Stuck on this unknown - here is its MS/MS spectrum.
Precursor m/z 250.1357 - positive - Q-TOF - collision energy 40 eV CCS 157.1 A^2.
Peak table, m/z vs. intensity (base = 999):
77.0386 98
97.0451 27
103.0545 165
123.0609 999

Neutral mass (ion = [M+H]+): 250.1357 - 1.0073 = 249.1284 Da.
10 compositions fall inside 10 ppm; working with C13H16FN3O (+2.7 ppm; RDBE 7).
Explained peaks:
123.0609 C8H8F+, loss of C5H9N3O
103.0545 C8H7+, loss of C5H10FN3O
77.0386 C6H5+, loss of C7H12FN3O; phenyl
Q: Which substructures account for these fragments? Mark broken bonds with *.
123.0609 *Cc1ccc(F)cc1C
103.0545 *Cc1ccc(*)cc1C
Spectrum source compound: c1cc(F)cc(C)c1CNc1nnc(C(C)C)o1, C13H16FN3O.
